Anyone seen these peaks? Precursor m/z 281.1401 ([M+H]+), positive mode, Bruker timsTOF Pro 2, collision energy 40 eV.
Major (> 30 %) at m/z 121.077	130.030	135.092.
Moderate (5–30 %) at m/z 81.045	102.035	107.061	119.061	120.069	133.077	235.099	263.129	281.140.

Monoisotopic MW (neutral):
280.1324
What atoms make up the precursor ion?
C16H17N4O+
Q: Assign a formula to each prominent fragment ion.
135.092 C8H11N2+; 130.030 C8H4NO+; 121.077 C7H9N2+
Fragment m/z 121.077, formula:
C7H9N2+
Name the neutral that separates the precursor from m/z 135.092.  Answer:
C8H6N2O
What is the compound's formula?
C16H16N4O
From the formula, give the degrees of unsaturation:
11
Which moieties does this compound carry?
amide; nitrile; benzene ring; imidazole
Which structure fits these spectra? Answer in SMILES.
N#Cc1ccc(C(=O)NCC2CCn3ccnc3C2)cc1
